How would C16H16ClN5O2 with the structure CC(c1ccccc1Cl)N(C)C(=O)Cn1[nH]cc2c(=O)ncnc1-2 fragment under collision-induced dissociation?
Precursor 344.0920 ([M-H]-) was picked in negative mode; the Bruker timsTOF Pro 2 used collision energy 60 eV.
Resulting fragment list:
92.0019: 4;
104.0251: 3;
119.0121: 13;
120.0202: 16;
121.0037: 3;
146.0231: 2;
147.0311: 100;
174.0185: 8
CCS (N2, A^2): 180.5
